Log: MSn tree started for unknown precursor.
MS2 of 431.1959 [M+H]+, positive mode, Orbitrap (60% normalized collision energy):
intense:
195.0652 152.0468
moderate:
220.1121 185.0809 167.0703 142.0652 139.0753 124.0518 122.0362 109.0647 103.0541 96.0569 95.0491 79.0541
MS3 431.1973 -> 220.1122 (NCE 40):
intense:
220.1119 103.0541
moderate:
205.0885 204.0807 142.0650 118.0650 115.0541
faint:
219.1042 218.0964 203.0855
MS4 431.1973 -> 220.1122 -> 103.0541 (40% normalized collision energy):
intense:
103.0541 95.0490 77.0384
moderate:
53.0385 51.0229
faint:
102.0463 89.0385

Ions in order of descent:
C26H27N2O4+ -(C10H13NO4)-> C16H14N+ -(C8H7N)-> C8H7+
formula: C26H26N2O4
class: Indoles and derivatives
smiles: COc1cc(C(=O)NCC(c2ccccc2)c2c[nH]c3ccccc23)cc(OC)c1OC
